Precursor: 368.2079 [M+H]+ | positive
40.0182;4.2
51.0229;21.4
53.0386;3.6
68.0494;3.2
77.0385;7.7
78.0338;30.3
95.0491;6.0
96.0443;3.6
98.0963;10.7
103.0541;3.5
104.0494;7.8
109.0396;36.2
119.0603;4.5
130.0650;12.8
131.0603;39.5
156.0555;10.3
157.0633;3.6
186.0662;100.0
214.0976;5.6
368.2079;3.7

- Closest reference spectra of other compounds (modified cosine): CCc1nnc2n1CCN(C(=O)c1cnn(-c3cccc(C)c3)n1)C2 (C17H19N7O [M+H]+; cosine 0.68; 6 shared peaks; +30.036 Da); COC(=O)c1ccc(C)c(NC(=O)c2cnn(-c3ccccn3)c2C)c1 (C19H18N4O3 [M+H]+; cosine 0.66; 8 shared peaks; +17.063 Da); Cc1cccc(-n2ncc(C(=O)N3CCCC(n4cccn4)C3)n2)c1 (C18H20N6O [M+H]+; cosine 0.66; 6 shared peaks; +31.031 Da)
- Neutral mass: 367.2008
- Formulas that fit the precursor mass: C16H30FNO7 (0.0 ppm), C20H25N5O2 (-0.5 ppm), C20H33NOS2 (+0.7 ppm), C17H29ClF3N3 (+1.1 ppm), C17H26FN5O3 (-3.7 ppm); 17 CHNOPSFCl formulas within 5 ppm
- Give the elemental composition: C20H25N5O2
- Formula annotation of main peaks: 186.0662 C10H8N3O+; 109.0396 C5H5N2O+; 78.0338 C5H4N+
- Assigned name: N-(1-cyclopropanecarbonyl-3-methylpiperidin-4-yl)-5-methyl-1-(pyridin-4-yl)-1H-pyrazole-4-carboxamide
- Structure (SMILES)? Cc1c(C(=O)NC2CCN(C(=O)C3CC3)CC2C)cnn1-c1ccncc1
- Instrument: Orbitrap ID-X, MSn scans merged into one pseudo-MS2
- Which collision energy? stepped or merged NCE 20/30/40/60
